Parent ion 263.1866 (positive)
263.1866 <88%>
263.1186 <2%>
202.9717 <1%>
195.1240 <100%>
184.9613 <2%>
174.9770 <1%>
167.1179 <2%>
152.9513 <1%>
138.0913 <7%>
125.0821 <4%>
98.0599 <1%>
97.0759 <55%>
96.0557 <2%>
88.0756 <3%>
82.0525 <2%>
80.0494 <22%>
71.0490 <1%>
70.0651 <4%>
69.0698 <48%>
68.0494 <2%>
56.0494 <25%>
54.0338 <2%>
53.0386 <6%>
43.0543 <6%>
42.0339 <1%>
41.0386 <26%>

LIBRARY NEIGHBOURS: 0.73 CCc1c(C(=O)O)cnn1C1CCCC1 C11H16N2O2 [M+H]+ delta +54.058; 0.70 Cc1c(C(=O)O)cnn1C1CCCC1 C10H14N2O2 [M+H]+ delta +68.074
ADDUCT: [M+H]+
FORMULA: C14H22N4O
SMILES: CC(C)C(=O)N1CCc2nnn(C3CC(C)C3)c2C1
INSTRUMENT: Orbitrap ID-X, MSn scans merged into one pseudo-MS2
COLLISION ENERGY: merged NCE 20/30/40/60
